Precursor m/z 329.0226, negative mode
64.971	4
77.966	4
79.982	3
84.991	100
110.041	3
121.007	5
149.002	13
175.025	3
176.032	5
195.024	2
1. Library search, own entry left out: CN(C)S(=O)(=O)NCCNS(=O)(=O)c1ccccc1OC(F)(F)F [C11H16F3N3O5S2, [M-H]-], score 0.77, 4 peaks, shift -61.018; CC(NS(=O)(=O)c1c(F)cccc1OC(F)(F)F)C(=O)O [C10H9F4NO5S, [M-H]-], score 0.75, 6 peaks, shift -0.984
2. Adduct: [M-H]-
3. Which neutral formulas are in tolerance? C10H10F4N2O4S (+0.4 ppm), C7H15Cl2F3N4OS (+0.9 ppm), C8H16Cl2F3N2O2P (+6.1 ppm), C9H16Cl2N4O3S (-6.5 ppm), C11H9ClF2N6S (+9.9 ppm); 117 CHNOPSFCl formulas within 10 ppm
4. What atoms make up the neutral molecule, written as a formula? C10H10F4N2O4S
5. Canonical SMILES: c1(F)cccc(OC(F)(F)F)c1S(=O)(=O)NC(C)C(N)=O
6. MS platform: Bruker timsTOF Pro 2
7. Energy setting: 40 eV
8. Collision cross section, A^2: 157.8
